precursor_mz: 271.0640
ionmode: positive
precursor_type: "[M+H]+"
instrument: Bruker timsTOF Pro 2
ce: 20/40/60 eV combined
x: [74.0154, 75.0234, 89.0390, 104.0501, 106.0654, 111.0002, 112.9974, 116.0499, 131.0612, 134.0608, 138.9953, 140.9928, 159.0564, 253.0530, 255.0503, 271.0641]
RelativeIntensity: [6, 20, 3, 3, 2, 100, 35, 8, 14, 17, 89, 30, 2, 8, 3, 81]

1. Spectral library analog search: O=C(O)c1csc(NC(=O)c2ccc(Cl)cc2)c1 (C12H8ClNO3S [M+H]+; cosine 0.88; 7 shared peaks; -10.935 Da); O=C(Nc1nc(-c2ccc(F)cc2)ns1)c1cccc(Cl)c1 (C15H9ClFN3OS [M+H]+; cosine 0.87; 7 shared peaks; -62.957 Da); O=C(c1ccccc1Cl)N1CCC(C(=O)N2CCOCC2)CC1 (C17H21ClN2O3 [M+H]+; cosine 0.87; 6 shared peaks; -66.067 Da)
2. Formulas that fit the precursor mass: C15H11ClN2O (+2.7 ppm), C14H16Cl2O (-4.1 ppm), C10H11FN4O2S (-7.2 ppm), C10H11ClF4N2 (+7.5 ppm); 32 CHNOPSFCl formulas within 10 ppm
3. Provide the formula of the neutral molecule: C15H11ClN2O
4. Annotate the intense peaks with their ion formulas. 253.0530 C15H10ClN2+; 138.9953 C7H4ClO+; 131.0612 C8H7N2+; 116.0499 C8H6N+; 111.0002 C6H4Cl+; 104.0501 C7H6N+; 75.0234 C6H3+; 74.0154 C6H2+
5. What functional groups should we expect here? amide, benzene ring, indole, aryl chloride
6. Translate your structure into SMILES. O=C(Nc1ccc2[nH]ccc2c1)c1cccc(Cl)c1
7. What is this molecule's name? 3-chloro-N-(1H-indol-5-yl)benzamide
